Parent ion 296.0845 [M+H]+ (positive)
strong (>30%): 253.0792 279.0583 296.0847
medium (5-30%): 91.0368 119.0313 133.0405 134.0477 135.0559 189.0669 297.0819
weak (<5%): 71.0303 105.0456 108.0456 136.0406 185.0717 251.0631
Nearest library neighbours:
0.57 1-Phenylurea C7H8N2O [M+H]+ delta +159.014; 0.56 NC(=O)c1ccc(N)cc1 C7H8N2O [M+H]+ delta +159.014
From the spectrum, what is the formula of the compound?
C13H11F2N3O3
Structure, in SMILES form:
NC(=O)c1nc2cc(NC(=O)C3CC(F)(F)C3)ccc2o1
Compound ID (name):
5-(3,3-difluorocyclobutaneamido)-1,3-benzoxazole-2-carboxamide
Instrument:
Bruker timsTOF Pro 2
Which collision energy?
20/40/60 eV combined
Collision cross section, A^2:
170.5
